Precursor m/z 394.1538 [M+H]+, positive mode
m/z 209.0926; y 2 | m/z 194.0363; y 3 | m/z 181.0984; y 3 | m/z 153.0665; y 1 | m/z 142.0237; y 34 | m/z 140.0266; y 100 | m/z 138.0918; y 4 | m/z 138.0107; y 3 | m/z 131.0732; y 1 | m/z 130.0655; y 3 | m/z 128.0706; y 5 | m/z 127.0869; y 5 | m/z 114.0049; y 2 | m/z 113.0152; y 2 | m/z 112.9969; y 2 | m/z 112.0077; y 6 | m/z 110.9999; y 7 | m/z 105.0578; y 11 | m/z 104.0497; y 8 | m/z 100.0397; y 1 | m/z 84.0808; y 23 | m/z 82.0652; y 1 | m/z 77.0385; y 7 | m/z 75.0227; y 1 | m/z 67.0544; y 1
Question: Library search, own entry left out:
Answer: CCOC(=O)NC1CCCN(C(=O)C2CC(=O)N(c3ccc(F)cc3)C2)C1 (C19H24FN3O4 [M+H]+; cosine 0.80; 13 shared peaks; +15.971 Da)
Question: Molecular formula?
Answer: C19H24ClN3O4
Question: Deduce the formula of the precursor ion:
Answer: C19H25ClN3O4+
Question: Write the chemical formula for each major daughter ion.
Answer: 140.0266 C7H7ClN+, 128.0706 C6H10NO2+, 112.0077 C6H5Cl+, 110.9999 C6H4Cl+, 105.0578 C7H7N+, 104.0497 C7H6N+, 84.0808 C5H10N+, 77.0385 C6H5+
Question: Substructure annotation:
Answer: amide, lactam, carbamate, benzene ring, piperidine, aryl chloride
Question: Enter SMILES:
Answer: CCOC(=O)NC1CCCN(C(=O)C2CC(=O)N(c3ccc(Cl)cc3)C2)C1
Question: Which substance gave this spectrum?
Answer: ethyl N-{1-[1-(4-chlorophenyl)-5-oxopyrrolidine-3-carbonyl]piperidin-3-yl}carbamate
Question: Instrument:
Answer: Bruker timsTOF Pro 2
Question: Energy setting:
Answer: 60 eV
Question: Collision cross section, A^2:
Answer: 195.2
